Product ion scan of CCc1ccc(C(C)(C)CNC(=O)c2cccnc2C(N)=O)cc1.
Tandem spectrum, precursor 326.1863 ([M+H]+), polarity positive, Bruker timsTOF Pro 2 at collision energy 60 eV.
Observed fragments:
[119.0860,100] | [91.0548,59] | [93.0452,55] | [117.0703,24] | [121.0401,16] | [104.0624,13] | [105.0703,11] | [149.0351,11] | [103.0297,10] | [103.0548,10] | [131.0246,7] | [79.0550,6] | [77.0391,6] | [133.1016,5] | [115.0549,4] | [78.0344,3]
CCS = 179.2
